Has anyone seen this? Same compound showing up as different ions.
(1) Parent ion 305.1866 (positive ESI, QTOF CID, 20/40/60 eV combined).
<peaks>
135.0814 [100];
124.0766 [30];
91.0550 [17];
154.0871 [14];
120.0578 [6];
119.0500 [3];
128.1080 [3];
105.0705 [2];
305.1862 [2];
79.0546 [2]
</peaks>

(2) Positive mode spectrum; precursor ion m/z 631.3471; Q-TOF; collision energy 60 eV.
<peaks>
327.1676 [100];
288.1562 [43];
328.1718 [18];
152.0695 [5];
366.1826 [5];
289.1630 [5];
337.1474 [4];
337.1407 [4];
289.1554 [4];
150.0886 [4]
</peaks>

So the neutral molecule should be 304.1793 from 305.1866 as [M+H]+; 304.1789 from 631.3471 as [2M+Na]+.
FORMULA	C17H24N2O3
FRAGMENTS	from the [2M+Na]+ precursor, 327.1676 C17H24N2NaO3+; 289.1554 C16H21N2O3+; 152.0695 C8H10NO2+; 150.0886 C7H13NNaO+
SMILES	COc1ccc(CNC(=O)N2CCOCC2C2CC2)cc1C
